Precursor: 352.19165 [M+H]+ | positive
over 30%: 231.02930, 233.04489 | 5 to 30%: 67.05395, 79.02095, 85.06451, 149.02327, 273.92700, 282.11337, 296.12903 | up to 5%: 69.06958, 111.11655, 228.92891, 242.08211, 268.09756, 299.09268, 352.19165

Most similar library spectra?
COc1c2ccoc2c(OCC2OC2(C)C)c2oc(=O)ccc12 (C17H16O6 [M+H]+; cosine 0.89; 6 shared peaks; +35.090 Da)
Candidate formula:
C22H25NO3
Which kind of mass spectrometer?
Orbitrap ID-X
Collision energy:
NCE 30%
